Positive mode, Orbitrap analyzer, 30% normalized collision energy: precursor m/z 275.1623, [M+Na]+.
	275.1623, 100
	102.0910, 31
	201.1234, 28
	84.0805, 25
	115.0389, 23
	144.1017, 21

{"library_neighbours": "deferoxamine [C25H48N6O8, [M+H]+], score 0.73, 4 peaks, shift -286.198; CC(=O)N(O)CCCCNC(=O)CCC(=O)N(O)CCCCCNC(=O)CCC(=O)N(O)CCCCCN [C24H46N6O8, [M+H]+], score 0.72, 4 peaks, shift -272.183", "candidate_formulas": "C8H24N6OS (-0.6 ppm), C15H24O3 (+2.1 ppm), C12H25FO4 (-2.4 ppm), C13H26F2S (+3.0 ppm)", "formula": "C15H24O3", "precursor_ion": "C15H24NaO3+", "class": "Lipids and lipid-like molecules > Fatty Acyls > Fatty acids and conjugates", "groups": "carboxylic acid; ketone", "smiles": "C(CC(C=CC(=C)CCC(C)=O)C(C)C)C(=O)O"}
